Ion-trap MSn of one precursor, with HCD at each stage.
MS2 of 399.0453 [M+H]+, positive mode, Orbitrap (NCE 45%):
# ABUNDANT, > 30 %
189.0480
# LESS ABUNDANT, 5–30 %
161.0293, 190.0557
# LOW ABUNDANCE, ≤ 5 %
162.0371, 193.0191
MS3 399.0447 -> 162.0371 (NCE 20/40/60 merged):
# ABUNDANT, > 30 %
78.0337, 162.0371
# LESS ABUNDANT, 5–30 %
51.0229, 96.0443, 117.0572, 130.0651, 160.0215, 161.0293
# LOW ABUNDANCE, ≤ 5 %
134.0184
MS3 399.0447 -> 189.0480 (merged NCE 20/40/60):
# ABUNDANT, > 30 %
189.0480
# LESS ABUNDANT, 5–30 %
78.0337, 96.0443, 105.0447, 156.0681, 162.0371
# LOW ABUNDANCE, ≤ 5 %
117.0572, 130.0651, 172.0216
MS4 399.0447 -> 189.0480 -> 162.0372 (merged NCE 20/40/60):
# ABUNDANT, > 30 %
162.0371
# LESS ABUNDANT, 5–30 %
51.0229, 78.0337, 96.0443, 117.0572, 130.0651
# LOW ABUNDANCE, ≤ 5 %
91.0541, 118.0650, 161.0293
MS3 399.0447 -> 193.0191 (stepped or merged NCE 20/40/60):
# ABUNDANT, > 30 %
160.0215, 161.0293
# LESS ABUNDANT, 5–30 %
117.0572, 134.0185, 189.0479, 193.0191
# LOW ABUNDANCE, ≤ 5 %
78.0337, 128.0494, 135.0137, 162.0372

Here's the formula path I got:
C17H14F3N2O2S2+ -(C8H6F3NO2S)-> C9H8NS+
C17H14F3N2O2S2+ -(C7H5F3O2S)-> C10H9N2S+ -(CHN)-> C9H8NS+
What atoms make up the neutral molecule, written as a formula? C17H13F3N2O2S2
SMILES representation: O=S(=O)(NCc1ccnc(-c2ccsc2)c1)c1ccccc1C(F)(F)F
